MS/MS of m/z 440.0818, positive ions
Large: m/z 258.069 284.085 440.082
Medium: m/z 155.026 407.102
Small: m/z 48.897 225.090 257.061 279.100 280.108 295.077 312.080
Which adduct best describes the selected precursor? [M+H]+
Q: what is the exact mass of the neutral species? 439.0757
What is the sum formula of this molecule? C22H18ClN3O3S
Which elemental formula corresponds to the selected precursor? C22H19ClN3O3S+
MS2 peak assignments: 407.102 C22H18ClN3O3+, 312.080 C16H14N3O2S+, 284.085 C15H14N3OS+, 258.069 C13H12N3OS+, 155.026 C8H8ClO+
Q: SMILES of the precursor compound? CC(Oc1cccc(Cl)c1)C(=O)Nc1ccc2c(c1)Sc1ncccc1C(=O)N2C
Which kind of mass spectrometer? Orbitrap ID-X
Energy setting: NCE 20
